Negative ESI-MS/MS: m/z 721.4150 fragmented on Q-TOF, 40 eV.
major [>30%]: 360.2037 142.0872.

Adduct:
[2M-H]-
Which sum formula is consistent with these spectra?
C18H27N5O3
What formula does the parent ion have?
C36H53N10O6-
What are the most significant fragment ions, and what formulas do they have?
360.2037 C18H26N5O3-, 142.0872 C7H12NO2-
Structure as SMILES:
Cc1cc(CNC(=O)N2CCCC(C)(C(=O)O)C2)nc(N2CCCC2)n1
